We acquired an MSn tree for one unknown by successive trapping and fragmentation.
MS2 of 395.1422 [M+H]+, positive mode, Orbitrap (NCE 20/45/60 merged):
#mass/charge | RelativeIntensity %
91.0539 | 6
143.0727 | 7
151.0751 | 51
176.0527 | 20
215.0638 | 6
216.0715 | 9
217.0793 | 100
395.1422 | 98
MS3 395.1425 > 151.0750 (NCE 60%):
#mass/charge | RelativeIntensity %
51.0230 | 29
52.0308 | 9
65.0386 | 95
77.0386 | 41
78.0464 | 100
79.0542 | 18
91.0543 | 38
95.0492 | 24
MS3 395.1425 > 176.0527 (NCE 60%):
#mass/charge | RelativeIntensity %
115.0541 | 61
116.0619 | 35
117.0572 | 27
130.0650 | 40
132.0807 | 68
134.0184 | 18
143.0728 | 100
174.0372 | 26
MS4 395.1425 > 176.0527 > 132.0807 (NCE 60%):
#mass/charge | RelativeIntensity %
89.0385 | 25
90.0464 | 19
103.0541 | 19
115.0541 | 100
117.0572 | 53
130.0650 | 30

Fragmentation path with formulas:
C22H23N2O3S+ -(C13H12N2OS)-> C9H11O2+
C22H23N2O3S+ -(C12H13NO3)-> C10H10NS+ -(CS)-> C9H10N+
- Formula: C22H22N2O3S
- Best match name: 2-(3,5-DIMETHOXYPHENYL)-1-[5-(2-METHYL-1,3-THIAZOL-4-YL)-2,3-DIHYDRO-1H-INDOL-1-YL]ETHAN-1-ONE
- Write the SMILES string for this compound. COc1cc(CC(=O)N2CCc3cc(-c4csc(C)n4)ccc32)cc(OC)c1
